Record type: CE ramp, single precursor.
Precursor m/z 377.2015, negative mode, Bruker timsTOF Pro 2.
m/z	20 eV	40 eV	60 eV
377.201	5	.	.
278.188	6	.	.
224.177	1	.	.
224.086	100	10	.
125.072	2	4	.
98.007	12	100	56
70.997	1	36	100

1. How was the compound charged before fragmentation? [M-H]-
2. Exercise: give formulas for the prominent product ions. 224.086 C10H14N3OS-; 98.007 C4H4NS-
3. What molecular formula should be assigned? C19H30N4O2S
4. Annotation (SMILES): C(=O)(NC1CCCCCCC1)N1CCC(NC(=O)c2scnc2C)CC1
